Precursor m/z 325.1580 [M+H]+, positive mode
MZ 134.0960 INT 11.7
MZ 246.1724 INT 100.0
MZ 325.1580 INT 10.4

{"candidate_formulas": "C16H24N2O3S (-0.1 ppm), C9H24N8OS2 (-2.2 ppm), C9H18F6N6 (+3.1 ppm); 19 CHNOPSFCl formulas within 5 ppm", "formula": "C16H24N2O3S", "fragments": "246.1724 C15H22N2O+, 134.0960 C9H12N+", "smiles": "Cc1cccc(N(CC(=O)NC2CCCC2)S(C)(=O)=O)c1C", "name": "N-cyclopentyl-2-[2,3-dimethyl(methylsulfonyl)anilino]acetamide", "instrument": "Orbitrap ID-X", "collision_energy": "15% (normalized)"}
